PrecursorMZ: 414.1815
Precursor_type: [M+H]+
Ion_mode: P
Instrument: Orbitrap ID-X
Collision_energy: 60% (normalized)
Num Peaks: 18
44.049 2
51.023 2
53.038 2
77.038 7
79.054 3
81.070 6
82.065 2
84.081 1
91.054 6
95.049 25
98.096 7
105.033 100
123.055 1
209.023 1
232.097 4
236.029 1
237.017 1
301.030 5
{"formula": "C25H23N3O3", "smiles": "COC(=O)c1ccc2c(c1)nc(NC(=O)c1ccccc1)n2CCCc1ccccc1"}
